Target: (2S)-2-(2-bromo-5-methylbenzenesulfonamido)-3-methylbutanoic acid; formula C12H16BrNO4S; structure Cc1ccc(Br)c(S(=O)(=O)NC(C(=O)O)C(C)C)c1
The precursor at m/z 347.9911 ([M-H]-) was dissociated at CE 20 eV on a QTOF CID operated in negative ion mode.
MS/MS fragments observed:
Mz:347.990 | height:999; Mz:232.927 | height:930; Mz:247.938 | height:574; Mz:142.880 | height:189; Mz:78.918 | height:185; Mz:240.071 | height:45
Ion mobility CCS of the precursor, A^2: 177.0
